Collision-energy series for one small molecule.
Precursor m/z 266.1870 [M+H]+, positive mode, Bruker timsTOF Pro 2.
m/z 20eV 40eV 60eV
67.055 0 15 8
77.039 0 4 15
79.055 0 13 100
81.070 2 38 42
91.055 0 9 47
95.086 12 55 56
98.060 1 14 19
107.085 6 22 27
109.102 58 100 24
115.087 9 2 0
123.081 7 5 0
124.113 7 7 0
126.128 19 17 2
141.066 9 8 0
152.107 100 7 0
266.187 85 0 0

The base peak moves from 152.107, C9H14NO+, at the lowest energy to 79.055, C6H7+, at the highest.
Exercise: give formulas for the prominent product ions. 152.107 C9H14NO+; 126.128 C8H16N+; 109.102 C8H13+; 107.085 C8H11+; 98.060 C5H8NO+; 95.086 C7H11+; 91.055 C7H7+; 81.070 C6H9+. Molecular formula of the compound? C14H23N3O2. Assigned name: N-[(5-oxopyrrolidin-3-yl)methyl]-2-azaspiro[3.5]nonane-2-carboxamide. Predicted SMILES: O=C1CC(CNC(=O)N2CC3(CCCCC3)C2)CN1.
